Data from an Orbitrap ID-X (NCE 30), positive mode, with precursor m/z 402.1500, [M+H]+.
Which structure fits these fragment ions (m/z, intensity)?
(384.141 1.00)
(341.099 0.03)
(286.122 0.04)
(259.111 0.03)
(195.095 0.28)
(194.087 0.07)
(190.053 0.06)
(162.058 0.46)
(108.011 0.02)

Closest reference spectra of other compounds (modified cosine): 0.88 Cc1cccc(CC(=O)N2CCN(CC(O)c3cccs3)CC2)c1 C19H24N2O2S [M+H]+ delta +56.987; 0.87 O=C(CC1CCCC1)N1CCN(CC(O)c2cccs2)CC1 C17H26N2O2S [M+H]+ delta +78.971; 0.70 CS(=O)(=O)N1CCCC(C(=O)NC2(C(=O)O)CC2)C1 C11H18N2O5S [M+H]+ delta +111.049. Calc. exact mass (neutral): 401.1443. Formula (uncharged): C17H27N3O4S2. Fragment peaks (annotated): 384.141 C17H26N3O3S2+, 195.095 C10H15N2S+, 194.087 C10H14N2S+, 190.053 C7H12NO3S+, 162.058 C6H12NO2S+. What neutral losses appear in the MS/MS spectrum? H2O (water) to 384.141. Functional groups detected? amide; alcohol; tertiary amine; sulfonamide; piperidine; piperazine; thiophene. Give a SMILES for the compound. CS(=O)(=O)N1CCC(C(=O)N2CCN(CC(O)c3cccs3)CC2)CC1.
